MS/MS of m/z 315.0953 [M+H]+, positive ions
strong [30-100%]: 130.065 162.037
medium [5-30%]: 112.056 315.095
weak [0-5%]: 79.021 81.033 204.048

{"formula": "C17H15FN2OS", "groups": "amide; thioether; benzene ring; indole; aryl fluoride", "smiles": "c1ccc2[nH]c(C)c(SCC(=O)Nc3ccc(F)cc3)c2c1", "instrument": "Orbitrap ID-X", "collision_energy": "NCE 15"}
